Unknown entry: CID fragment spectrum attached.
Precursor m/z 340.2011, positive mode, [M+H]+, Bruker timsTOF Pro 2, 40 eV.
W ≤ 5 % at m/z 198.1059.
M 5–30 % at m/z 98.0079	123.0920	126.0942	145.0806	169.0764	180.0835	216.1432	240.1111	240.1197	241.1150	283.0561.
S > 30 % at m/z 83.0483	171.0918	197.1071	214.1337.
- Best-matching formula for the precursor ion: C20H26N3O2+
- Interpret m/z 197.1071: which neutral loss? C7H13NO2
- Top-ranked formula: C20H25N3O2
- RDBE: 10
- Anyone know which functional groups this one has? amide, aniline nitrogen, benzene ring, pyridine, piperazine
- Canonical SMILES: CC1CC(C(=O)N2CCN(c3ccc4ccccc4n3)CC2)C(C)O1
